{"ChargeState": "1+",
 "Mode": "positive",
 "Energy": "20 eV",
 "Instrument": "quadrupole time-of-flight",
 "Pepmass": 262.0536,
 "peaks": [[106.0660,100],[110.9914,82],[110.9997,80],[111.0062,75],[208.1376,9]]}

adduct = [M+H]+
neutral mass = 261.0460
candidate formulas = C7H10F3NO6 (+1.2 ppm), C13H11NO3S (+1.4 ppm), C10H12FNO4S (-3.0 ppm); 30 CHNOPSFCl formulas within 10 ppm
formula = C13H11NO3S
precursor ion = C13H12NO3S+
fragments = 110.9914 C5H3OS+; 106.0660 C7H8N+
smiles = O=C(NC(C(=O)O)c1ccccc1)c1cccs1
